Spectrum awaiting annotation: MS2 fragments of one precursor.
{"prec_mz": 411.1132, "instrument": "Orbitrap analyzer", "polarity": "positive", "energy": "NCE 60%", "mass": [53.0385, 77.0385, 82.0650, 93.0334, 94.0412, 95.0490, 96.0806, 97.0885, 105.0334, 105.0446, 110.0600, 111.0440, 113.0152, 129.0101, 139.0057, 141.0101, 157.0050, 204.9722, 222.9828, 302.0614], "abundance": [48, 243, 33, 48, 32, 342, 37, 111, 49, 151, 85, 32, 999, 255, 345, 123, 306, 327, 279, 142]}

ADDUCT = [M+H]+
NEUTRAL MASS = 410.1067
FRAGMENTS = 204.9722 C7H6ClO3S+, 129.0101 C6H6ClO+, 113.0152 C6H6Cl+, 95.0490 C6H7O+, 77.0385 C6H5+
DIAGNOSTIC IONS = 77.0385 = phenyl
FORMULA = C19H23ClN2O4S
NAME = 4-{[1-(5-chloro-2-methoxybenzenesulfonyl)piperidin-4-yl]methoxy}-3-methylpyridine
SMILES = COc1ccc(Cl)cc1S(=O)(=O)N1CCC(COc2ccncc2C)CC1
